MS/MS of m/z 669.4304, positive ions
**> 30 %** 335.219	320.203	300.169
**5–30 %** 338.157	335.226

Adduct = [2M+H]+
Formula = C16H26N6O2
Fragments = 335.219 C16H27N6O2+
Instrument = Bruker timsTOF Pro 2
Collision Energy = 20/40/60 eV combined
Ccs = 248.2
